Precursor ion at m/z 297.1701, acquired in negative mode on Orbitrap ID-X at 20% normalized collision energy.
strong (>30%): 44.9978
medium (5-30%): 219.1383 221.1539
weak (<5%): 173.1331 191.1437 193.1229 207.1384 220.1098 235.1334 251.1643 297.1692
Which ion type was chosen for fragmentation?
[M+HCOO]-
Calc. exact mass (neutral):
252.1725
Write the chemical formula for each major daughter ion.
251.1643 C15H23O3-; 221.1539 C14H21O2-; 219.1383 C14H19O2-
The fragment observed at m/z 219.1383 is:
C14H19O2-
What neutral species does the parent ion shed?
CH2O2 (formic acid from the adduct) to 251.1643
Suggest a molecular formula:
C15H24O3
How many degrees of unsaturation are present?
4
What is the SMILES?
CC1=CC(=O)C2C(C)(C)CCCC2(C)C1(O)CO
Name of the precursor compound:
9alpha,11-Dihydroxydrim-7-en-6-one
Associated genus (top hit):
Aspergillus
